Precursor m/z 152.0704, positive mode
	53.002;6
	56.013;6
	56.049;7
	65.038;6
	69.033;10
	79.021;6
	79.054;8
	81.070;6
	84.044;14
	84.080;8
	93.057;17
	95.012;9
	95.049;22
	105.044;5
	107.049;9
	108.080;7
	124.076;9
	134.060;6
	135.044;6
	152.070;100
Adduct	[M+H-H2O]+
Formula	C8H11NO3
Fragments	124.076 C7H10NO+, 107.049 C7H7O+, 95.049 C6H7O+, 95.012 C5H3O2+, 93.057 C6H7N+, 84.080 C5H10N+, 84.044 C4H6NO+, 69.033 C4H5O+
Smiles	O=C(O)C1(C(=O)NC2CC2)CC1
Instrument	Orbitrap ID-X
Collision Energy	merged NCE 20/30/60
